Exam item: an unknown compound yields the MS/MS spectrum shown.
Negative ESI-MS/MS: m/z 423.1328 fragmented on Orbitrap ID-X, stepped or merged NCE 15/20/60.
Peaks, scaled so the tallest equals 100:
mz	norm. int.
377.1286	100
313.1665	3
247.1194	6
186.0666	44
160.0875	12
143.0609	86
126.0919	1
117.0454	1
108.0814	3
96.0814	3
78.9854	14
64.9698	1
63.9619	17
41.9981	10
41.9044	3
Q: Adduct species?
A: [M+HCOO]-
Q: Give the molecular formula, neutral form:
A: C17H22N4O4S
Q: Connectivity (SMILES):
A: N(C(=O)N1CCOC2(CCS(=O)(=O)C2)C1)C(C)c1nc2ccccc2[nH]1
